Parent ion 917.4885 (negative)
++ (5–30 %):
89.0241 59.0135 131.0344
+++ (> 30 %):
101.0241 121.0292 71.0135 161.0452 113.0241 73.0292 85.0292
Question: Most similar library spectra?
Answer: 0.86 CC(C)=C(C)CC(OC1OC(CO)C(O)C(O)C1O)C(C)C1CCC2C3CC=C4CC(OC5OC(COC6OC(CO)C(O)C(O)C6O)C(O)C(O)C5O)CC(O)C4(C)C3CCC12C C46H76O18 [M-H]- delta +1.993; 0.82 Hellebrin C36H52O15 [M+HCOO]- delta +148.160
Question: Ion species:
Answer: [M+HCOO]-
Question: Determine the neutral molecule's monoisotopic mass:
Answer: 872.4922
Question: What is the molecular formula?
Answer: C48H72O14
Question: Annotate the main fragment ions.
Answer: 121.0292 C7H5O2-, 101.0241 C4H5O3-, 71.0135 C3H3O2-
Question: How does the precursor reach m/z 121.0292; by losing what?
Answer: C42H68O14
Question: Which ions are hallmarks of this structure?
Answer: 113.0241 = hexuronic-acid or hexose ring fragment; 59.0135 = acetate or sugar cross-ring ion
Question: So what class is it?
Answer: Lipids and lipid-like molecules > Prenol lipids > Triterpenoids
Question: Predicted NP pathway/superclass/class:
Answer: Terpenoids > Triterpenoids
Question: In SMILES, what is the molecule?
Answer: CC1(C)CC(OC(=O)c2ccccc2)C2(CO)C(O)CC3(C)C(=CCC4C5(C)CCC(OC6OCC(O)C(OC7OC(CO)C(O)C(O)C7O)C6O)C(C)(C)C5CCC43C)C2C1
Question: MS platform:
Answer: Orbitrap ID-X
Question: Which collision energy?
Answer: NCE 30%
